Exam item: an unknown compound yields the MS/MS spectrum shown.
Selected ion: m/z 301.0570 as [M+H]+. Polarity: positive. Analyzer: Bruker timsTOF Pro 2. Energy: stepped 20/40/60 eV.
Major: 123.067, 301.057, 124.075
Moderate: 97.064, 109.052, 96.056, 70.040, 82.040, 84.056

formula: C11H10F2N4O2S
rdbe: 8
smiles: O=S(=O)(c1cccc(F)c1F)N1CCCn2ncnc21
